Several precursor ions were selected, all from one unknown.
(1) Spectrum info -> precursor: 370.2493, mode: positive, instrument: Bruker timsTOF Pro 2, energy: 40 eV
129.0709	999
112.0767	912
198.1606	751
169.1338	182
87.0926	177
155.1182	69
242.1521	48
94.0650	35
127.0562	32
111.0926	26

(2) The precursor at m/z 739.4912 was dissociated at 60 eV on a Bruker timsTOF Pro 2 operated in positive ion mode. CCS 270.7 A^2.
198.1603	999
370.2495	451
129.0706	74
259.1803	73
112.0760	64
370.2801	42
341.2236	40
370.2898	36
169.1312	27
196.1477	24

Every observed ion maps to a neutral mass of 369.2420 from 370.2493 as [M+H]+; 369.2420 from 739.4912 as [2M+H]+.
{"formula": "C22H31N3O2", "fragments": "from the [M+H]+ precursor, 198.1606 C10H20N3O+, 169.1338 C9H17N2O+, 129.0709 C10H9+, 112.0767 C6H10NO+, 87.0926 C4H11N2+", "smiles": "O=C1CCC(N2CCN(C(=O)CC3CCc4ccccc4C3)CC2)CCN1", "name": "5-{4-[2-(1,2,3,4-tetrahydronaphthalen-2-yl)acetyl]piperazin-1-yl}azepan-2-one"}
